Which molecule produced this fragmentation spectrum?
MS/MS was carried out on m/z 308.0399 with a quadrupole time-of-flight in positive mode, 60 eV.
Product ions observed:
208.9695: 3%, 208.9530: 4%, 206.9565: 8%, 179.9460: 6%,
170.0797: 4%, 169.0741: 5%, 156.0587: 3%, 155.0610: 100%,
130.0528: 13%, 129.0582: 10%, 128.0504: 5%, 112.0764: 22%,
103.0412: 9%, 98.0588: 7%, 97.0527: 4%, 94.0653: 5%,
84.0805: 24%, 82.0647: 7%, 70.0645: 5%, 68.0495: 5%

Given [M+H]+, one obtains M = 308.0399 - 1.0073 = 307.0326 Da.
The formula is C13H14BrN3O (+2.0 ppm, RDBE 8).
Subformula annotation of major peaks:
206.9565 C8H4BrN2+, loss of C5H11NO
155.0610 C10H7N2+, loss of C3H8BrNO
130.0528 C8H6N2+, loss of C5H9BrNO
129.0582 C9H7N+, loss of C4H8BrN2O
112.0764 C6H10NO+, loss of C7H5BrN2
103.0412 C7H5N+, loss of C6H10BrN2O
98.0588 C5H8NO+, loss of C8H7BrN2
84.0805 C5H10N+, loss of C8H5BrN2O; tetrahydropyridinium (piperidine type)
82.0647 C5H8N+, loss of C8H7BrN2O
This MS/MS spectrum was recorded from Brc1ccc(NC2CCC(=O)N(C)C2)c(C#N)c1, which has the formula C13H14BrN3O.
